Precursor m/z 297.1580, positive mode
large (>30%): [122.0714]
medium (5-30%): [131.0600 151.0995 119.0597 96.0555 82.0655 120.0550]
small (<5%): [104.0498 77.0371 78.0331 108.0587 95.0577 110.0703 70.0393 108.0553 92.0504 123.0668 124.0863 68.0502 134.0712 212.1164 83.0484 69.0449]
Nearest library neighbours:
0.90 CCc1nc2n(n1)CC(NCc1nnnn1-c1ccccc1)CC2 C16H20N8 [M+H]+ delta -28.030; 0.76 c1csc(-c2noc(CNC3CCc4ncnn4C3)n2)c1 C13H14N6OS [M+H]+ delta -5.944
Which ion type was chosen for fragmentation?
[M+H]+
Best-fit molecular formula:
C14H16N8
Annotated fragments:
122.0714 C6H8N3+, 120.0550 C6H6N3+, 96.0555 C4H6N3+, 82.0655 C5H8N+, 77.0371 C6H5+
Connectivity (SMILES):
c1ccc(-n2nnnc2CNC2CCc3ncnn3C2)cc1
MS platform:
Bruker timsTOF Pro 2
Which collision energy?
40 eV
Collision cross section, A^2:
168.5
